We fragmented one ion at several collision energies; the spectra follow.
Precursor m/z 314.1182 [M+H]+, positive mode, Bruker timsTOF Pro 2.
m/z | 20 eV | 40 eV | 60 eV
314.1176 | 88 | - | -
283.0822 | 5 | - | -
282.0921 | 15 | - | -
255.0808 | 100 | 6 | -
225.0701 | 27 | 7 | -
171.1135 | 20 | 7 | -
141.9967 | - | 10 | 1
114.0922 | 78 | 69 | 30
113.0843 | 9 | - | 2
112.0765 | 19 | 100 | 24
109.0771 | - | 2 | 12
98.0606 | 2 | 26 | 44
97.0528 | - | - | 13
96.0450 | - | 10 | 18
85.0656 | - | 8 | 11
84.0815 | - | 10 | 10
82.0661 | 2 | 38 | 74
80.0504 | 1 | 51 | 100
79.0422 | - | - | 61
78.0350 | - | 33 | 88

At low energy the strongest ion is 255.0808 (C11H15N2O3S+), but at high energy 80.0504 (C5H6N+) outgrows it.
Which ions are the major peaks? 282.0921 C12H16N3O3S+; 255.0808 C11H15N2O3S+; 225.0701 C10H13N2O2S+; 171.1135 C8H15N2O2+; 141.9967 C5H4NO2S+; 114.0922 C6H12NO+; 112.0765 C6H10NO+; 109.0771 C6H9N2+
Write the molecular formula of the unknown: C13H19N3O4S
Translate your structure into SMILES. CNC(=O)C1(COC)CCCN1S(=O)(=O)c1cccnc1
